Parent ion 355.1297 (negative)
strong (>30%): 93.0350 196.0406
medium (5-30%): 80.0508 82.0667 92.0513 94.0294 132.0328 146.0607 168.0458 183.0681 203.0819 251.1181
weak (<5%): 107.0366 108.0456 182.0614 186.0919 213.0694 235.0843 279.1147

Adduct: [M-H]-. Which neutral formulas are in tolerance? C19H20N2O5 (-0.7 ppm), C14H21ClN6O3 (+1.7 ppm), C14H23F3N2O3S (-3.3 ppm), C22H19F3O (-5.1 ppm); 82 CHNOPSFCl formulas within 10 ppm. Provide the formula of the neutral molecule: C19H20N2O5. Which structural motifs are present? carboxylic acid, amide, methoxy, benzene ring, pyridine, pyrrolidine. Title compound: 2-(methoxymethyl)-1-(3-phenoxypyridine-2-carbonyl)pyrrolidine-2-carboxylic acid. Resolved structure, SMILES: COCC1(C(=O)O)CCCN1C(=O)c1ncccc1Oc1ccccc1. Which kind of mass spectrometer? Bruker timsTOF Pro 2. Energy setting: 40 eV. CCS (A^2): 182.4.
